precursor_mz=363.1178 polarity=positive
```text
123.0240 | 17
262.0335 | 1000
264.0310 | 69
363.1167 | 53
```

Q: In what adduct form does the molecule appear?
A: [M+H]+
Q: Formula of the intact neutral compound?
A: C18H19FN2O3S
Q: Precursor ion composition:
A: C18H20FN2O3S+
Q: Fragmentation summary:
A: 262.0335 C13H9FNO2S+
Q: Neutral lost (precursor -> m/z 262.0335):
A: C5H11NO
Q: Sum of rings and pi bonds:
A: 10
Q: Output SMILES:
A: Cc1cc(NC(=O)c2cccc(F)c2)sc1C(=O)NCC1CCOC1
Q: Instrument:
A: Bruker timsTOF Pro 2
Q: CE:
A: 20 eV
Q: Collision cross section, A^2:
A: 189.4
